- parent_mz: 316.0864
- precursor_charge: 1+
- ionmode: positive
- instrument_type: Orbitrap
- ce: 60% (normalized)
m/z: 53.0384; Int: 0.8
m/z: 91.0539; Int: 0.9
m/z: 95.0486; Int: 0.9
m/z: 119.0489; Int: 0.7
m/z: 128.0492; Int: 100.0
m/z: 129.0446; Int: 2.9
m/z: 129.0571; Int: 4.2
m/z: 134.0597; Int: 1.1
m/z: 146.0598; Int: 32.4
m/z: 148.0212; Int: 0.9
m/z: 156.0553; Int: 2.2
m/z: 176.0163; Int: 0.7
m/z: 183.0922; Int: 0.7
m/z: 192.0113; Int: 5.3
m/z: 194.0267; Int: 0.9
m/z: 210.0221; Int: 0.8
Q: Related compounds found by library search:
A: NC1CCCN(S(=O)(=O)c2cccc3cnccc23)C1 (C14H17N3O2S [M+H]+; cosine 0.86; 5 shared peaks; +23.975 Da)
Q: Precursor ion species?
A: [M+H]+
Q: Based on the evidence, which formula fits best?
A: C14H13N5O2S
Q: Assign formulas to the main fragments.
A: 192.0113 C9H6NO2S+, 129.0571 C9H7N+, 128.0492 C9H6N+
Q: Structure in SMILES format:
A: O=S(=O)(c1cccc2cccnc12)N1CC(n2nccn2)C1
